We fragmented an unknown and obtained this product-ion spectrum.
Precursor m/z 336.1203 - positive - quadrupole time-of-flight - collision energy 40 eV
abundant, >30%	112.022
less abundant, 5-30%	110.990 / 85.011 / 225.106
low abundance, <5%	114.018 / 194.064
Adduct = [M+H]+
Formula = C16H21N3OS2
Smiles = Cc1ncsc1CN(C)CC1CCN(C(=O)c2cccs2)C1
